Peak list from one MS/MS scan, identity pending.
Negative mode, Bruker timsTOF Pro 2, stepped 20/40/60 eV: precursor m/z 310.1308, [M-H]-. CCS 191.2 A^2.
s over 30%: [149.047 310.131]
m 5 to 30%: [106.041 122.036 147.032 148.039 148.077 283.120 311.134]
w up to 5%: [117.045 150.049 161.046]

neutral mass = 311.1382
precursor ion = C16H16N5O2-
fragments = 149.047 C6H5N4O-; 148.077 C9H10NO-; 147.032 C6H3N4O-; 122.036 C5H4N3O-; 106.041 C5H4N3-
formula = C16H17N5O2
rdbe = 11
groups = amide; aniline nitrogen; benzene ring; pyrimidine
smiles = C(=O)(NCC)c1ccc(CNc2ncnc3onc(C)c23)cc1
